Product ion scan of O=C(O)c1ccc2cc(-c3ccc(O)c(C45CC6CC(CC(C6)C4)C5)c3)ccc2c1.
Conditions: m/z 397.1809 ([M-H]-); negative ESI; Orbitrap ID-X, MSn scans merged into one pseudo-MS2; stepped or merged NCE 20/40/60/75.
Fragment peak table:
219.081,6%;295.112,5%;353.189,64%;397.179,100%
